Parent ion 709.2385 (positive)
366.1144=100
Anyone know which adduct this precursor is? [2M+Na]+. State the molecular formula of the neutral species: C19H21NO3S. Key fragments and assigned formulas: 366.1144 C19H21NNaO3S+. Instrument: Bruker timsTOF Pro 2. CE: 40 eV. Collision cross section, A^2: 262.3.
